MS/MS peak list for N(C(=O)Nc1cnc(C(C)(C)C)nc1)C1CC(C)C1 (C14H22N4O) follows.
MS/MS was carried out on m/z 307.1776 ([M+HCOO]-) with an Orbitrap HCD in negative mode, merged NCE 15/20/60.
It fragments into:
       mz        RA     label
  261.172     1.000 C14H21N4O-
  150.103     0.822  C8H12N3-
   44.998     0.140
  109.028     0.041
  135.080     0.041   C7H9N3-
  134.072     0.023   C7H8N3-
